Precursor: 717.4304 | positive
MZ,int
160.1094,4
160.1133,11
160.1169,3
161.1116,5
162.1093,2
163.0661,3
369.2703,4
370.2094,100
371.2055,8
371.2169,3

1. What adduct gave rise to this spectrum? [2M+Na]+
2. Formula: C19H29N3O3
3. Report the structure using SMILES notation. COCC(=O)NC(C(=O)NCc1ccccc1N1CCCC1)C(C)C
4. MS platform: Bruker timsTOF Pro 2
5. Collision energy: 60 eV
6. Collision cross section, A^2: 273.7
